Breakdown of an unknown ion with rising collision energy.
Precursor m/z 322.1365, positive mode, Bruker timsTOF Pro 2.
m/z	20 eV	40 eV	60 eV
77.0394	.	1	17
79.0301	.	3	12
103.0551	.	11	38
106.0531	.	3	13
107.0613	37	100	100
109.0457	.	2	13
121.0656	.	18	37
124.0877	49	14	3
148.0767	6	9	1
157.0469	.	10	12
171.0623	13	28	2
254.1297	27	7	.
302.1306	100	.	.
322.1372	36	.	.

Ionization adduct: [M+H]+. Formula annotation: C16H17F2N3O2. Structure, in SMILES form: c1c(CCC(=O)NC(C)c2cnccn2)cccc1OC(F)F.
